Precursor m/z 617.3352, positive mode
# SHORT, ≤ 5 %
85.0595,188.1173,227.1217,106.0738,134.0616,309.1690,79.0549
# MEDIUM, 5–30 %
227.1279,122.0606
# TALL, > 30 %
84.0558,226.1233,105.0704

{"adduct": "[2M+H]+", "neutral_mass": "308.1637", "formula": "C18H20N4O", "fragments": "226.1233 C15H16NO+, 105.0704 C8H9+, 84.0558 C3H6N3+", "smiles": "Cc1ccccc1COc1cccc(NCc2nncn2C)c1", "instrument": "Bruker timsTOF Pro 2", "collision_energy": "60 eV", "ccs": "238.0"}
